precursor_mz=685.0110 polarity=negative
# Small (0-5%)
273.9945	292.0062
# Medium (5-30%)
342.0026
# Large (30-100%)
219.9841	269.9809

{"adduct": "[2M-H]-", "formula": "C11H12ClF2NO5S", "smiles": "CN(CCC(=O)O)S(=O)(=O)c1cc(Cl)ccc1OC(F)F", "instrument": "Bruker timsTOF Pro 2", "collision_energy": "40 eV", "ccs": "221.5"}
